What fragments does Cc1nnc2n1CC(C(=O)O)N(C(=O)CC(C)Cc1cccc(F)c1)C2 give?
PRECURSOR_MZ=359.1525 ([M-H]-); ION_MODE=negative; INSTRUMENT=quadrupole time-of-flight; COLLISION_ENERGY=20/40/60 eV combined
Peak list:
strong (>30%): 137.084 220.114 315.163
medium (5-30%): 84.046 95.049 181.073 359.153
weak (<5%): 109.046 135.067
CCS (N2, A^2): 187.2
